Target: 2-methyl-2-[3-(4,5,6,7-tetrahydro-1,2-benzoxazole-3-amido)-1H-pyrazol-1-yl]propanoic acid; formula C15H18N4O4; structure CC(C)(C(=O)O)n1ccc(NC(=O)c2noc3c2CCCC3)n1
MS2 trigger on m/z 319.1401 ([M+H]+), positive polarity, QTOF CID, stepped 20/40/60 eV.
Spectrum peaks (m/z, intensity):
- abundant: 110.035 / 150.056 / 273.135 / 319.141
- less abundant: 150.067 / 215.093 / 255.125 / 301.130
CCS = 177.7
